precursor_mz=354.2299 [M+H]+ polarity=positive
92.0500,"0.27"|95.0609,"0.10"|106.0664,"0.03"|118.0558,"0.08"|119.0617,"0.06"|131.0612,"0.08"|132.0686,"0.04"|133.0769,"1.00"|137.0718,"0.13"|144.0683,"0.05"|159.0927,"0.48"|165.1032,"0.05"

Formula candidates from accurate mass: C20H27N5O (+3.0 ppm), C14H29F2N5O3 (-3.5 ppm), C17H37ClNO2P (-6.9 ppm); 22 CHNOPSFCl formulas within 10 ppm
Formula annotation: C20H27N5O
Precursor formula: C20H28N5O+
Assigned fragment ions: 159.0927 C10H11N2+, 137.0718 C7H9N2O+, 133.0769 C8H9N2+, 95.0609 C5H7N2+, 92.0500 C6H6N+
SMILES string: CC(NCC1CCCOC1c1ccnn1C)c1nc2ccccc2n1C
Chemical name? [1-(1-methyl-1H-1,3-benzodiazol-2-yl)ethyl]({[(2R,3S)-2-(1-methyl-1H-pyrazol-5-yl)oxan-3-yl]methyl})amine
MS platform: Bruker timsTOF Pro 2
CE: 60 eV
CCS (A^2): 183.6
